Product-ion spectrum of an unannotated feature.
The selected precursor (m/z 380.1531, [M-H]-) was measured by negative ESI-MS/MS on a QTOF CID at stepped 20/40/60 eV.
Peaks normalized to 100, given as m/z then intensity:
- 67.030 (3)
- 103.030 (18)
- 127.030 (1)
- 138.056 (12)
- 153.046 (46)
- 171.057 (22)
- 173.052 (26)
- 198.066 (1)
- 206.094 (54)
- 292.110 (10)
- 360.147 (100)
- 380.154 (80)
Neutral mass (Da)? 381.1601
Which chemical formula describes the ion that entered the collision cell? C20H19FN5O2-
Fragment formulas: 360.147 C20H18N5O2-, 292.110 C17H14N3O2-, 206.094 C10H12N3O2-, 173.052 C10H6FN2-, 171.057 C10H7N2O-, 153.046 C10H5N2-, 138.056 C7H8NO2-
Write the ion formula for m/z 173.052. C10H6FN2-
Neutral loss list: FH (hydrogen fluoride) to 360.147
Anyone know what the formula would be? C20H20FN5O2
Index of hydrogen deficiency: 13
List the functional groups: amide; alcohol; benzene ring; pyrazole; pyrimidine; aryl fluoride
Top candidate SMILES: O=C(NC1CC(Cn2cccn2)CC1O)c1ccc(-c2cncnc2)cc1F
